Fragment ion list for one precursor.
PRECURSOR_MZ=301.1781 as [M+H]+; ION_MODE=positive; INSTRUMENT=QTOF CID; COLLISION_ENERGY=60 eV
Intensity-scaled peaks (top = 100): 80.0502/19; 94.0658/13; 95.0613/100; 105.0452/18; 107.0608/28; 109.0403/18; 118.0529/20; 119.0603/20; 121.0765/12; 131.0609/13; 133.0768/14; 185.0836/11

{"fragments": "119.0603 C7H7N2+; 118.0529 C7H6N2+; 107.0608 C6H7N2+; 95.0613 C5H7N2+; 80.0502 C5H6N+", "formula": "C15H20N6O", "rdbe": "9", "smiles": "Cn1cc(C2OCCC2Nc2cc(NC3CC3)ncn2)cn1"}
